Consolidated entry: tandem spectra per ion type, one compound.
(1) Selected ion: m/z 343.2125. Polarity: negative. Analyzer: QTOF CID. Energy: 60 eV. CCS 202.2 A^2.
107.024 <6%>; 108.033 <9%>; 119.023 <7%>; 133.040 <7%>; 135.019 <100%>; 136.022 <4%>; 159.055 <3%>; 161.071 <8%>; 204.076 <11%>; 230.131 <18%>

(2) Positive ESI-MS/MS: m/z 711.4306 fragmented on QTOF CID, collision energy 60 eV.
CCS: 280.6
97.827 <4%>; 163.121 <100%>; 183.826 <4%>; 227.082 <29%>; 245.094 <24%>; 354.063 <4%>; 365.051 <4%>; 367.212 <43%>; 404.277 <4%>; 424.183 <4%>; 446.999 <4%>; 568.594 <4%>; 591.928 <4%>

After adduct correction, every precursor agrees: 344.2198 from 343.2125 as [M-H]-, 344.2207 from 711.4306 as [2M+Na]+.
Predicted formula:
C19H28N4O2
Fragmentation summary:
from the [2M+Na]+ precursor, 227.082 C13H11N2O2+; 163.121 C8H16N2Na+
What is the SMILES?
O=C(Nc1ccc(OC2CCCC2)nc1)N1CCC(N2CCCC2)C1
